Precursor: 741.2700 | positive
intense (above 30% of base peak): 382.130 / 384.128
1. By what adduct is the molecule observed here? [2M+Na]+
2. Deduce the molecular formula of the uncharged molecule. C19H22ClN3O2
3. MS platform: Bruker timsTOF Pro 2
4. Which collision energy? stepped 20/40/60 eV
5. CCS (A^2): 266.1
